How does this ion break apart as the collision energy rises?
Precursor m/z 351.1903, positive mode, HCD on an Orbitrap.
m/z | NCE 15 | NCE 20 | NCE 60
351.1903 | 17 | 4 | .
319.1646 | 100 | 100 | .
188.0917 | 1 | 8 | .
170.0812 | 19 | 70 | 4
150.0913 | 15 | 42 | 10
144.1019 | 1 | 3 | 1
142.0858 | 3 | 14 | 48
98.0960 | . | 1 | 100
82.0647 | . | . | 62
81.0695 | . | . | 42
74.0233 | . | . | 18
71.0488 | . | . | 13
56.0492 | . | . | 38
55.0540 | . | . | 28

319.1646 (C17H23N2O4+) is most intense at low collision energy but is overtaken by 98.0960 (C6H12N+) at high collision energy.
ADDUCT	[M+H]+
FORMULA	C18H26N2O5
SMILES	COc1cccc(C(CNC(=O)N2CCC(C)(C(=O)O)CC2)OC)c1
